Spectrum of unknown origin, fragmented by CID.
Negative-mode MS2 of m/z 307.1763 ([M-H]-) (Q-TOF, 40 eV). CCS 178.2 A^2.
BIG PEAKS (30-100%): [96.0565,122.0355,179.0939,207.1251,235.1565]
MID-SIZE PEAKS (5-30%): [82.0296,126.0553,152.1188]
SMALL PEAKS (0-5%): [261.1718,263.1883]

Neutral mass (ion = [M-H]-): 307.1763 + 1.0073 = 308.1836 Da.
16 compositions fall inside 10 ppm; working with C15H24N4O3 (-4.1 ppm; RDBE 6).
Top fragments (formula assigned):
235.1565 C12H19N4O-, loss of C3H4O2
207.1251 C10H15N4O-, loss of C5H8O2
179.0939 C8H11N4O-, loss of C7H12O2
122.0355 C5H4N3O-, loss of C10H19NO2
96.0565 C4H6N3-, loss of C11H17NO3
Each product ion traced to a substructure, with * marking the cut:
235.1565 *CCN(*)CC(=O)Nc1cc(C)nn1C(C)(C)C
122.0355 *C(=O)Nc1cc(C)nn1*
96.0565 *Nc1cc(C)nn1*
Best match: Cc1cc(NC(=O)CN2CCCC2C(=O)O)n(C(C)(C)C)n1 [C15H24N4O3]
